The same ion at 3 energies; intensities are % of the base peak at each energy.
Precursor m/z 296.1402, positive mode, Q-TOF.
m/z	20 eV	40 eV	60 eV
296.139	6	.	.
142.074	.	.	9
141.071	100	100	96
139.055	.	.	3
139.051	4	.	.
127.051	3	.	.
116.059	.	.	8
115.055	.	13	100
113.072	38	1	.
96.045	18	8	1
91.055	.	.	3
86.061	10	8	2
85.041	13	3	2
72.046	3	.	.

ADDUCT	[M+H]+
FORMULA	C17H17N3O2
SMILES	Cc1noc(C)c1NC(=O)NCc1ccc2ccccc2c1
NAME	3-(3,5-dimethyl-1,2-oxazol-4-yl)-1-[(naphthalen-2-yl)methyl]urea
